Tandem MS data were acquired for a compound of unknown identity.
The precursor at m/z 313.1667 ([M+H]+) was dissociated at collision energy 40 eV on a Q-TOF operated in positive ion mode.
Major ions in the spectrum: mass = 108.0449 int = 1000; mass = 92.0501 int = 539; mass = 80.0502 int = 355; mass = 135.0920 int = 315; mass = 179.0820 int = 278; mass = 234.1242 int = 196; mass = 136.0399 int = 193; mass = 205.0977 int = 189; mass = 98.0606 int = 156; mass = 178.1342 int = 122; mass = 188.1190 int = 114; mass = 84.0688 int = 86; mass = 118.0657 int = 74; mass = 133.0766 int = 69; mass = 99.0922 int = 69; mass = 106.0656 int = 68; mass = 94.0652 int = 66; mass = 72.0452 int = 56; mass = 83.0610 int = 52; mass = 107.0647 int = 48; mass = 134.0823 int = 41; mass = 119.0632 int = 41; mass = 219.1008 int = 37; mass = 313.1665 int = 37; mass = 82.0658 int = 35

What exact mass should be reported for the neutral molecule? 312.1586
Which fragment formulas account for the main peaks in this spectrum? 108.0449 C6H6NO+; 92.0501 C6H6N+; 80.0502 C5H6N+
Give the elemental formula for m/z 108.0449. C6H6NO+
Name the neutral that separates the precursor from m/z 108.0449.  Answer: C11H15N3O
Neutral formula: C17H20N4O2
From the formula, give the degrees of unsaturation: 10
Molecular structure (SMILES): O=C(c1cc(C2CC2)no1)N1CCN(Cc2ccccn2)CC1
